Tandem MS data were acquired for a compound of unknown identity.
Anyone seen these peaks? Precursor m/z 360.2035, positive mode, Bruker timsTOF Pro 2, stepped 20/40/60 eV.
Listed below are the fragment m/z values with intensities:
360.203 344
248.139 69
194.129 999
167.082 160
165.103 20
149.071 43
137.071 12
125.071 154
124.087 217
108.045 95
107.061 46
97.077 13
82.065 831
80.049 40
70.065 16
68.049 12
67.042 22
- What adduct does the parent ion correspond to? [M+H]+
- Molecular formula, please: C18H25N5O3
- Best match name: N-{[4-({1-[(5-propyl-1,2,4-oxadiazol-3-yl)methyl]pyrrolidin-3-yl}oxy)pyridin-2-yl]methyl}acetamide
- Candidate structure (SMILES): CCCc1nc(CN2CCC(Oc3ccnc(CNC(C)=O)c3)C2)no1
